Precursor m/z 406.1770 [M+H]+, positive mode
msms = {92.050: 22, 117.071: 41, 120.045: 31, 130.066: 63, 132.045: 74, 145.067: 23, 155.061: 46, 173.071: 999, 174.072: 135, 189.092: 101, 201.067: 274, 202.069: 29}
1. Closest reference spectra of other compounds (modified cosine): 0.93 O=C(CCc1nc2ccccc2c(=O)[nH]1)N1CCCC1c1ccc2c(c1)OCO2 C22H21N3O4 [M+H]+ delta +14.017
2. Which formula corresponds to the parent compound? C23H23N3O4
3. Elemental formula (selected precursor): C23H24N3O4+
4. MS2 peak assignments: 201.067 C11H9N2O2+; 189.092 C12H13O2+; 173.071 C10H9N2O+; 155.061 C10H7N2+; 132.045 C8H6NO+; 130.066 C9H8N+; 117.071 C9H9+
5. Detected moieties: amide, benzene ring, pyrrolidine, pyrimidine
6. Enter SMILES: O=C(CCc1nc2ccccc2c(=O)[nH]1)N1CCCC1c1ccc2c(c1)OCCO2
7. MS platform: Bruker timsTOF Pro 2
8. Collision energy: 60 eV
9. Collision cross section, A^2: 200.6
